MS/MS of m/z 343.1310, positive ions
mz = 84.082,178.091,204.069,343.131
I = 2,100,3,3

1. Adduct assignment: [M+H]+
2. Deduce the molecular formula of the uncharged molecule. C13H21F3N2O3S
3. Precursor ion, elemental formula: C13H22F3N2O3S+
4. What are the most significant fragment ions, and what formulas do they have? 178.091 C7H16NO2S+
5. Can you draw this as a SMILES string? CS(=O)(=O)CC1CCCCN1C(=O)NC1CC(C(F)(F)F)C1
6. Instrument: Bruker timsTOF Pro 2
7. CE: 20 eV
8. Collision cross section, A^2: 174.7
